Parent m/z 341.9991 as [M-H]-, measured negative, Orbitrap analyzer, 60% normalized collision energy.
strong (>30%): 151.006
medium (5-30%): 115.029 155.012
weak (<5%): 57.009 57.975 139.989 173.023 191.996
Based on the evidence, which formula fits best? C12H11Cl2N5OS
Any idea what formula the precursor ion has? C12H10Cl2N5OS-
State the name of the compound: 2-[(4-chloro-1-methyl-1H-pyrazol-3-yl)carbonyl]-N-(3-chlorophenyl)hydrazinecarbothioamide
Molecular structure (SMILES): Cn1cc(Cl)c(C(=O)NNC(=S)Nc2cccc(Cl)c2)n1
